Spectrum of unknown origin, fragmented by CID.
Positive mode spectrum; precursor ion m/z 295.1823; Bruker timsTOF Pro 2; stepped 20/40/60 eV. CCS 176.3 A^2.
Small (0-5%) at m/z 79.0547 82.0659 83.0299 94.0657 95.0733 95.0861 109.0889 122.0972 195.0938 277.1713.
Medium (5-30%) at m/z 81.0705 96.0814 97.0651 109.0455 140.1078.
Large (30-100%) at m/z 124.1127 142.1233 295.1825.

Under [M+H]+, neutral M equals 295.1823 - 1.0073 = 294.1750 Da.
Even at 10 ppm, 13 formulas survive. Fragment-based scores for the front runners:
C16H23FN2O2 +2.3 ppm, 100%
C19H22N2O +6.2 ppm, 86%
C9H20F2N8O +7.5 ppm, 88%
Consensus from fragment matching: C16H23FN2O2 (+2.3 ppm error, RDBE 6).
Main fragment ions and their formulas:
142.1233 C8H16NO+, loss of C8H8FNO
140.1078 C8H14NO+, loss of C8H10FNO
124.1127 C8H14N+, loss of C8H10FNO2
109.0455 C7H6F+, loss of C9H18N2O2; fluorobenzyl
97.0651 C6H9O+, loss of C10H15FN2O
96.0814 C6H10N+, loss of C10H14FNO2
81.0705 C6H9+, loss of C10H15FN2O2
Explained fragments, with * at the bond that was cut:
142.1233 *CN1CCC(C(C)O)CC1
140.1078 *CN1CCC(C(C)O)CC1
124.1127 *CN1CCC(C(*)C)CC1
109.0455 *Cc1ccc(F)cc1
Answer: C16H23FN2O2, CC(O)C1CCN(CC(=O)NCc2ccc(F)cc2)CC1
